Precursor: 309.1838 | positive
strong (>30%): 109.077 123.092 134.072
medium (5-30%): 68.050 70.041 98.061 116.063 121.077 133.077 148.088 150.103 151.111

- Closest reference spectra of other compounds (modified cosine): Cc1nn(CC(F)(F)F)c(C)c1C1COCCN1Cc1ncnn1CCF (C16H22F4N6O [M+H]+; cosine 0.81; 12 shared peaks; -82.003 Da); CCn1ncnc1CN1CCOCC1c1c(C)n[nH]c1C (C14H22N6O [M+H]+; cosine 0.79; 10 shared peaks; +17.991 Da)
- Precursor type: [M+H]+
- What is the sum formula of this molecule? C14H21FN6O
- Best-matching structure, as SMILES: n1cnn(CCF)c1CN1CCOCC1c1c(C)n[nH]c1C
- Which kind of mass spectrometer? Bruker timsTOF Pro 2
- Energy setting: 60 eV
- Collision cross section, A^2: 167.1
